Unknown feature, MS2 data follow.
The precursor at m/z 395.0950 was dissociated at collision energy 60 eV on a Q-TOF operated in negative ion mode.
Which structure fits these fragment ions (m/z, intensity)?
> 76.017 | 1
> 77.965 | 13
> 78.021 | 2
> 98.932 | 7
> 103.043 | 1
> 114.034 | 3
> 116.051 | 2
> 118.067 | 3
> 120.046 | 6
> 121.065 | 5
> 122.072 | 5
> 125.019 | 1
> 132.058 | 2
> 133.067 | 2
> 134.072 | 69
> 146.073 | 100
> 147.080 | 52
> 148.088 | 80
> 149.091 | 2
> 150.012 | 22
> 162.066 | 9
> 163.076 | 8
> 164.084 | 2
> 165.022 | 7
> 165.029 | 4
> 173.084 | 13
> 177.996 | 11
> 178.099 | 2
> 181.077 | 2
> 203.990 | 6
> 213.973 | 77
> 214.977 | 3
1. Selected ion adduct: [M-H]-
2. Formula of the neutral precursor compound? C17H21ClN4O3S
3. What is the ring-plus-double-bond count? 9
4. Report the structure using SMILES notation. COC1CC(c2nc(C3CC3)n[nH]2)N(S(=O)(=O)c2c(C)cccc2Cl)C1
